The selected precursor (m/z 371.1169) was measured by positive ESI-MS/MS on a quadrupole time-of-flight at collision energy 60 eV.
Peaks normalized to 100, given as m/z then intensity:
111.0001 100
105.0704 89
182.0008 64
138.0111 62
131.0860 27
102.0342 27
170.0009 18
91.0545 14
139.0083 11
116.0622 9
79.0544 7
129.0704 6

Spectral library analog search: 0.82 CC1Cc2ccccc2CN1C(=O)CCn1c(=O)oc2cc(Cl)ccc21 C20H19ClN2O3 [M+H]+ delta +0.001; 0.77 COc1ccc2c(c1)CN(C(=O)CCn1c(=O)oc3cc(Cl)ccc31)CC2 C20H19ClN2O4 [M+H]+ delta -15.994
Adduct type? [M+H]+
Neutral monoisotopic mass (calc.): 370.1084
Which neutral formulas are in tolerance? C20H19ClN2O3 (+3.3 ppm), C10H14F4N8O3 (-7.8 ppm), C21H22O2S2 (+9.5 ppm); 126 CHNOPSFCl formulas within 10 ppm
Which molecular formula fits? C20H19ClN2O3
Proposed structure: O=C(CCn1c(=O)oc2cc(Cl)ccc21)N1CCCc2ccccc2C1
